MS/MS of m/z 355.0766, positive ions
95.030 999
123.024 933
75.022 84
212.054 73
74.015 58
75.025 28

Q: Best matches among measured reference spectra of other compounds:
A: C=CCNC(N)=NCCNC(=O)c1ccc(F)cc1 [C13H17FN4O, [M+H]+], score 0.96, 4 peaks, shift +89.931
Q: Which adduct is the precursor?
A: [M+NH4]+
Q: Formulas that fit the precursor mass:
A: C19H7N5S (+1.7 ppm), C15H12FNO5S (+2.2 ppm), C17H17Cl2NS (-9.2 ppm); 100 CHNOPSFCl formulas within 10 ppm
Q: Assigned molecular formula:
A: C15H12FNO5S
Q: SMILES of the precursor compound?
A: CS(=O)(=O)c1cc(NC(=O)c2cccc(F)c2)cc(C(=O)O)c1
Q: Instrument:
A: Bruker timsTOF Pro 2
Q: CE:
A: 60 eV
Q: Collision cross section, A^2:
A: 189.5
